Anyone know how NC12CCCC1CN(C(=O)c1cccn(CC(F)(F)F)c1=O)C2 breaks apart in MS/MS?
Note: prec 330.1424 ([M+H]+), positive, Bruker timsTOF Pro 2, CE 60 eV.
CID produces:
strong (>30%): 176.0321 204.0270
medium (5-30%): 77.0390 81.0702 91.0545 96.0246 101.0197 110.0213 110.0970 126.0351 128.0307 148.0367 156.0256 184.0208
weak (<5%): 93.0698 256.0689
CCS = 169.3
